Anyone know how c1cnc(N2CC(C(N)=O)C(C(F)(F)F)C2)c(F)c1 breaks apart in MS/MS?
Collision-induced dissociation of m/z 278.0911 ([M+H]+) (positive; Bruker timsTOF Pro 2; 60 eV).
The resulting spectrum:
{75.0084  9%, 76.0183  31%, 89.0201  9%, 96.0247  100%, 98.0404  6%, 101.0202  10%, 123.0358  6%, 125.0517  43%, 136.0561  7%, 137.0539  10%, 146.0406  7%, 163.0671  9%, 166.0469  8%, 171.0559  7%, 173.0516  26%, 193.0577  16%, 196.0372  8%, 216.0441  6%, 223.0478  6%, 243.0545  6%}
Collision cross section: 148.1
